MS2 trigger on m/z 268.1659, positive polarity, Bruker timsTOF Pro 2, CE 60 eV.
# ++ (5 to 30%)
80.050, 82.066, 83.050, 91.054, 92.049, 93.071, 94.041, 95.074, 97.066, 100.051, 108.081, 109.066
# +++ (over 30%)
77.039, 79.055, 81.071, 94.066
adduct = [M+H]+
candidate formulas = C13H21N3O3 (+1.2 ppm), C11H26NO4P (-4.9 ppm), C7H22N7O2P (+5.1 ppm); 10 CHNOPSFCl formulas within 10 ppm
formula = C13H21N3O3
fragments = 100.051 C3H6N3O+, 82.066 C5H8N+, 81.071 C6H9+, 80.050 C5H6N+, 79.055 C6H7+
groups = amide
smiles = CC(C)NC(=O)Cc1noc(C2CCCOCC2)n1
